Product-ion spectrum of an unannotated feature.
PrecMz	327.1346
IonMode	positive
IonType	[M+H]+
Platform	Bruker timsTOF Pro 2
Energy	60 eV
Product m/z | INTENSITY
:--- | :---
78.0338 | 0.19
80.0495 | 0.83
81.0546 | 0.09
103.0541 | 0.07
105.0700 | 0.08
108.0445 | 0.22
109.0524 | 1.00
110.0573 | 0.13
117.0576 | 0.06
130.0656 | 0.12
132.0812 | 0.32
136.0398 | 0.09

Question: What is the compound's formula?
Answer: C18H18N2O4
Question: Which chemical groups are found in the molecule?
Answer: ester; amide; methoxy; benzene ring; pyridine
Question: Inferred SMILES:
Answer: COC(=O)C1c2ccccc2CCN1C(=O)c1ccn(C)c(=O)c1
